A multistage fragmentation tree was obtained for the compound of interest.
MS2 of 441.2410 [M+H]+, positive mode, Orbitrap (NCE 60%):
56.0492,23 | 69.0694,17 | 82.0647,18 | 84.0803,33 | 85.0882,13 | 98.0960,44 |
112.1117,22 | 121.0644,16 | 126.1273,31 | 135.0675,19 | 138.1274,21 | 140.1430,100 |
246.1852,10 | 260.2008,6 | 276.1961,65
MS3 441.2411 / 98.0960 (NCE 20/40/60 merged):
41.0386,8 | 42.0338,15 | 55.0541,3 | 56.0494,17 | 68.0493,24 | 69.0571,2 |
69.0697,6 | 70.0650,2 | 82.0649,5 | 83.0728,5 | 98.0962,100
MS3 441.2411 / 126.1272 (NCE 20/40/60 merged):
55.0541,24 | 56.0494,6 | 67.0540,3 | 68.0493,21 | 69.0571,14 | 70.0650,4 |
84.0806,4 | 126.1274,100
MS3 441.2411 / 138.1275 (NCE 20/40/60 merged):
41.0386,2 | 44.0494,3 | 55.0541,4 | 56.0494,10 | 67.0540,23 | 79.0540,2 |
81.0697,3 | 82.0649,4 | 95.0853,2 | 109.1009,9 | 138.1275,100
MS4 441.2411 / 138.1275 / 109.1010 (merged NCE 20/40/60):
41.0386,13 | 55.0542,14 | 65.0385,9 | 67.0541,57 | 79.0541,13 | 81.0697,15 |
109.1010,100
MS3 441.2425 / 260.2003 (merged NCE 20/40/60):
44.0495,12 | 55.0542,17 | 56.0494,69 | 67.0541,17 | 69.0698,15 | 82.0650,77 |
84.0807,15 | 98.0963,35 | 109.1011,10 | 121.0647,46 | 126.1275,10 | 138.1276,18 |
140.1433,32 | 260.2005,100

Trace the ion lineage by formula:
C22H37N2O5S+, minus C16H25NO5S gives C6H12N+
C22H37N2O5S+, minus C14H21NO5S gives C8H16N+
C22H37N2O5S+, minus C13H21NO5S gives C9H16N+, minus CH3N gives C8H13+
C22H37N2O5S+, minus C5H11NO4S gives C17H26NO+
Suggest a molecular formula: C22H36N2O5S. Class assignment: Carboxylic acids and derivatives / Amino acids, peptides, and analogues. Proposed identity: tirofiban. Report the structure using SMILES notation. CCCCS(=O)(=O)NC(Cc1ccc(OCCCCC2CCNCC2)cc1)C(=O)O.
